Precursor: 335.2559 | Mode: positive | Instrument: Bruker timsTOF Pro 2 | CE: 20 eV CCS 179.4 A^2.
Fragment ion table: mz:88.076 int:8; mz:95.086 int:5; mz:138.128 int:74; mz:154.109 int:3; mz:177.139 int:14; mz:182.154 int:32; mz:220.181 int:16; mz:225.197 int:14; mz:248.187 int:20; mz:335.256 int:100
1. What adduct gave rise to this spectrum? [M+H]+
2. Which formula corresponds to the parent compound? C17H30N6O
3. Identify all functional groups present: secondary amine; tertiary amine; morpholine
4. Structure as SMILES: CC(NCC1(N2CCOCC2)CCCCC1)c1nnnn1C1CC1
